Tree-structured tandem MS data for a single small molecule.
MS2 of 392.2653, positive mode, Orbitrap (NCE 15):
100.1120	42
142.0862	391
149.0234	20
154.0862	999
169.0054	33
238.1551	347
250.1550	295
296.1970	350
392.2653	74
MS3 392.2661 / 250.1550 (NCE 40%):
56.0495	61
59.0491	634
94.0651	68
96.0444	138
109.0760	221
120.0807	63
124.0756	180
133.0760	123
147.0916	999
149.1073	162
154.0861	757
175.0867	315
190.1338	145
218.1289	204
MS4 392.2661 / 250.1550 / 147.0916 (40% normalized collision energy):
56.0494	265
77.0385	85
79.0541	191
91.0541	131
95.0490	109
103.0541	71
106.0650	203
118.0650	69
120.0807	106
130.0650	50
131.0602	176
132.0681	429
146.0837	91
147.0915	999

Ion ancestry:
C20H34N5O3+, minus C7H14N2O gives C13H20N3O2+, minus C4H9NO2 gives C9H11N2+
Question: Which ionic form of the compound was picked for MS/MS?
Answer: [M+H]+
Question: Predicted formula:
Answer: C20H33N5O3
Question: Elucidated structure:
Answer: CCC1(C)CN(C(=O)NCC2CC(=O)N(CCOC)C2c2cnn(C)c2C)C1
